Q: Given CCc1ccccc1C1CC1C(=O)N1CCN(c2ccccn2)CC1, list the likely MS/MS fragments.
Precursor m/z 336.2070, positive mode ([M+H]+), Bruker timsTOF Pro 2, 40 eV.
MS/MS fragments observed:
HIGH (30-100%): 117.0706 [C9H9+] 121.0768 [C7H9N2+] 127.0551 [C10H7+] 144.0578 [C8H6N3+] 145.0654 [C10H9O+] 164.1192 [C9H14N3+] | MID (5-30%): 91.0549 [C7H7+] 115.0551 [C9H7+] 145.1021 [C11H13+] 155.0864 [C12H11+] 173.0969 [C12H13O+] | LOW (0-5%): 116.0622 [C9H8+]
CCS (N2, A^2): 180.6
